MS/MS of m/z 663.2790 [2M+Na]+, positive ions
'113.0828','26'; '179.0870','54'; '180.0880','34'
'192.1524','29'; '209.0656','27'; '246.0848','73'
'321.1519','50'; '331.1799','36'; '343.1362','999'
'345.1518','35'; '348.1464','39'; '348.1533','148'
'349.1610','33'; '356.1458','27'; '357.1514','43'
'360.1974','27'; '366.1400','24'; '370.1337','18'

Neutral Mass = 320.1460
Formula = C13H19F3N4O2
Groups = urea, pyrazole, trifluoromethyl
Smiles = CC1(C)CC(NC(=O)Nc2ccn(CC(F)(F)F)n2)CCO1
Name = 1-(2,2-dimethyloxan-4-yl)-3-[1-(2,2,2-trifluoroethyl)-1H-pyrazol-3-yl]urea
Instrument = Bruker timsTOF Pro 2
Collision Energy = 20/40/60 eV combined
Ccs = 249.8
